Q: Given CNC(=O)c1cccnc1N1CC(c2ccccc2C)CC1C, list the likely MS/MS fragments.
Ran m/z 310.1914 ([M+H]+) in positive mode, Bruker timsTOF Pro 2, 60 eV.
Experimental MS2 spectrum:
strong (>30%): 78.0341 [C5H4N+] 105.0701 [C8H9+] 106.0290 [C6H4NO+] 128.0625 [C10H8+] 129.0702 [C10H9+] 141.0705 [C11H9+] 142.0782 [C11H10+] 147.0560 [C8H7N2O+]
Collision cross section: 177.6
